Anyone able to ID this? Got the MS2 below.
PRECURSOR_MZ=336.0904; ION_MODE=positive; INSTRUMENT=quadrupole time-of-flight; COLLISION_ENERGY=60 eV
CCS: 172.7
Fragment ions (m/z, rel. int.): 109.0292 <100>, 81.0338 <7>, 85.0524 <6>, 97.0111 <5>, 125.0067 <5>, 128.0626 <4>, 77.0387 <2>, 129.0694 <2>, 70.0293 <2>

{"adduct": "[M+H]+", "precursor_ion": "C16H18NO5S+", "formula": "C16H17NO5S", "groups": "amide, benzene ring, morpholine, furan", "smiles": "O=C(c1occc1CS(=O)(=O)c1ccccc1)N1CCOCC1", "name": "4-{3-[(benzenesulfonyl)methyl]furan-2-carbonyl}morpholine"}
